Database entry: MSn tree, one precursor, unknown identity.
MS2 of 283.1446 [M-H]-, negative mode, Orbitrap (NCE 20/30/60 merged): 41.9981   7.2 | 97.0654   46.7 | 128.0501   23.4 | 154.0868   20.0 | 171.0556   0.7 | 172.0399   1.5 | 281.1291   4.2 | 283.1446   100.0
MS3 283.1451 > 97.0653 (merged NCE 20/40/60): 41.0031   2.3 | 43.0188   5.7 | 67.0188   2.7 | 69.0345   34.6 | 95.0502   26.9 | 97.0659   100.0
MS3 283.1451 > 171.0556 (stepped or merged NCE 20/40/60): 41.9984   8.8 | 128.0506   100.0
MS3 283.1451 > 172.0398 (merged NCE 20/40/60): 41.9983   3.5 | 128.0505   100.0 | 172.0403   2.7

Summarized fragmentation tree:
C17H19N2O2- -(C11H10N2O)-> C6H9O-
C17H19N2O2- -(C7H12O)-> C10H7N2O-
{"formula": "C17H20N2O2", "smiles": "O=C(NCC1(CO)CCCC1)c1ccnc2ccccc12"}
